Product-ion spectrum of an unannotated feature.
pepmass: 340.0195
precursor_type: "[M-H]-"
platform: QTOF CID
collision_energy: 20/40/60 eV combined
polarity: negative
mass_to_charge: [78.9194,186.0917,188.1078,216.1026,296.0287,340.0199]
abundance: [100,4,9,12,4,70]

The [M-H]- assignment implies a neutral mass of 340.0195 + 1.0073 = 341.0268 Da.
Allowing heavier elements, C14H16BrNO4 fits at +1.5 ppm (RDBE 7).
Given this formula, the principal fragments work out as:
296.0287 C13H15BrNO2-, loss of carbon dioxide (CO2)
216.1026 C13H14NO2-, loss of CHBrO2
188.1078 C12H14NO-, loss of C2HBrO3
186.0917 C12H12NO-, loss of C2H3BrO3
78.9194 Br-, loss of C14H15NO4; bromide
Q: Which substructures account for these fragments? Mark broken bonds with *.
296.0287 *C1(C(=O)NC(C)c2ccc(OC)c(Br)c2)CC1
216.1026 *c1cc(C(C)NC(=O)C2(*)CC2)ccc1OC
With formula C14H16BrNO4, the structure that explains the spectrum is COc1ccc(C(C)NC(=O)C2(C(=O)O)CC2)cc1Br.
